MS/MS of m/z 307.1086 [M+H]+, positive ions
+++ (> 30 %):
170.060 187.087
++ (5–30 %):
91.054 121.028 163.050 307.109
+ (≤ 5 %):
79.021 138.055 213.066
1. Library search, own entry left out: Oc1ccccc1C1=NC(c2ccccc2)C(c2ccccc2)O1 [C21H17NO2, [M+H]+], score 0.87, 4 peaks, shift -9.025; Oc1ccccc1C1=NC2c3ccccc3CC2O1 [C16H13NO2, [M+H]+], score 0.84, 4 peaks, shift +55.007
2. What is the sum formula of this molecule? C18H14N2O3
3. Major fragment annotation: 187.087 C11H11N2O+; 170.060 C11H8NO+; 163.050 C8H7N2O2+; 121.028 C7H5O2+; 91.054 C7H7+
4. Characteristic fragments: 91.054 = benzyl/tropylium
5. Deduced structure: O=C(NN=Cc1c(O)ccc2ccccc12)c1ccccc1O
6. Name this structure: HNASH
7. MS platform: Orbitrap ID-X
8. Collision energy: NCE 20
